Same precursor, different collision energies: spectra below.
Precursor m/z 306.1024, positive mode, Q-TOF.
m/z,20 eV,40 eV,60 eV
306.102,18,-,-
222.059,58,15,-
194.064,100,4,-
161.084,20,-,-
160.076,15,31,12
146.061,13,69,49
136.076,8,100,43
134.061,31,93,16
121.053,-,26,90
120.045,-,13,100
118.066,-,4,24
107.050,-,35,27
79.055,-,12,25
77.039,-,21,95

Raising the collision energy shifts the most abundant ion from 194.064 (C10H12NOS+) to 120.045 (C7H6NO+).
ADDUCT	[M+H]+
FORMULA	C13H15N5O2S
SMILES	COc1ccccc1N1CCC(Sc2nnnn2C)C1=O
